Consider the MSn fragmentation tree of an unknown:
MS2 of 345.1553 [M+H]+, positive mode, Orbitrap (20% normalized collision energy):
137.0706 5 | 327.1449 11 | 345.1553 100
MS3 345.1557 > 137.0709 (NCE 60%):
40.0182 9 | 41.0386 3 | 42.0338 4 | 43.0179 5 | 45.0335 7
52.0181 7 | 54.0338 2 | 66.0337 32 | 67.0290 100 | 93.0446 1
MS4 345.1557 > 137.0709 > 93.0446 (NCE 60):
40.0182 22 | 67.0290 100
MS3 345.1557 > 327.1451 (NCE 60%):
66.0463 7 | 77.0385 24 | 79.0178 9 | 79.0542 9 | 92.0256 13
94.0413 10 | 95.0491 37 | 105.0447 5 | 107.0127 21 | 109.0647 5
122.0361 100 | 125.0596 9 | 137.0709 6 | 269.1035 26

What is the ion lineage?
C17H21N4O4+ -(H2O)-> C17H19N4O3+
Formula: C17H20N4O4
Smiles: COc1cc(NC(=O)c2cc(N3CCOCC3)ncn2)cc(OC)c1
